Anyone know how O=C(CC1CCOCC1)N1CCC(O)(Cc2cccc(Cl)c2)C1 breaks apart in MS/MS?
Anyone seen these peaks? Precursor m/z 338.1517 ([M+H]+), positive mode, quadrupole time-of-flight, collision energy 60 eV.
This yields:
<x>68.0503 79.0551 81.0713 83.0499 89.0390 103.0549 115.0542 125.0161 129.0705 130.0662 130.0786 139.0319 141.0704 142.0781 149.0154 162.0241 165.0475 177.0472 194.0735</x>
<intensity>4 3 3 20 6 4 4 100 7 5 13 5 13 17 5 4 8 3 6</intensity>
Ion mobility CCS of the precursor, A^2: 182.6
